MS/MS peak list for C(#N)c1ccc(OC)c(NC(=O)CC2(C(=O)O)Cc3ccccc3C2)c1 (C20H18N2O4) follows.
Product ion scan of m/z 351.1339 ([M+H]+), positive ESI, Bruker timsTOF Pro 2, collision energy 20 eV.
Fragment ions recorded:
mass = 129.071 134.048 149.072 157.066 175.076 305.129 333.124
INTENSITY = 58 3 99 8 28 100 70
annotation = [C10H9+] [C7H6N2O+] [C8H9N2O+] [C11H9O+] [C11H11O2+] [C19H17N2O2+] [C20H17N2O3+]
